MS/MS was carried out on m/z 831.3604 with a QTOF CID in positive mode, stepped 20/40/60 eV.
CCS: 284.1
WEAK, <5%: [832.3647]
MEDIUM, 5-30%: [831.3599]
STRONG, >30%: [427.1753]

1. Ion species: [2M+Na]+
2. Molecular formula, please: C23H24N4O3
3. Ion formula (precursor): C46H48N8NaO6+
